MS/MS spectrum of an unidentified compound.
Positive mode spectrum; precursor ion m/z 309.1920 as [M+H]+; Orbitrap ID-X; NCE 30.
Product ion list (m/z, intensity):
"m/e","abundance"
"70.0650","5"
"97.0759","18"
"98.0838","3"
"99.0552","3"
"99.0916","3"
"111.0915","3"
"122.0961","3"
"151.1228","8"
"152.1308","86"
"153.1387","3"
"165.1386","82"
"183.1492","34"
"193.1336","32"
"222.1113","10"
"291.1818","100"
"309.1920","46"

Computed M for [M+H]+: 309.1920 - 1.0073 = 308.1847
The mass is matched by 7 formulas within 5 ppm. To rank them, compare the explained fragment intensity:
C15H24N4O3 -0.4 ppm, 100%
C9H25N8O2P +3.0 ppm, 66%
C13H26F2N4S +0.3 ppm, 55%
C10H25ClN8O +2.4 ppm, 51%
C12H25FN4O4 -4.1 ppm, 40%
Since C15H24N4O3 explains more fragment intensity than any rival, it was chosen (-0.4 ppm, RDBE 6).
My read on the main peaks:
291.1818 C15H23N4O2+, loss of water (H2O)
193.1336 C11H17N2O+, loss of C4H8N2O2
183.1492 C10H19N2O+, loss of C5H6N2O2
165.1386 C10H17N2+, loss of C5H8N2O3
152.1308 C9H16N2+, loss of C6H9N2O3
Substructures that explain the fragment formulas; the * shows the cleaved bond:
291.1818 *C(CN1CCN(CC(=O)Nc2cc(C)on2)CC1)C1CC1
193.1336 *C(=O)CN1CCN(CC(*)C2CC2)CC1
183.1492 *CN1CCN(CC(O)C2CC2)CC1
165.1386 *CN1CCN(CC(*)C2CC2)CC1
Formula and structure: C15H24N4O3; Cc1cc(NC(=O)CN2CCN(CC(O)C3CC3)CC2)no1
